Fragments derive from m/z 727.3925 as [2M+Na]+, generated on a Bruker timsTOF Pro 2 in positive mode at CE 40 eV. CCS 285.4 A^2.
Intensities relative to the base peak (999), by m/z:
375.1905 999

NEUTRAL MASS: 352.2012
FORMULA: C19H24N6O
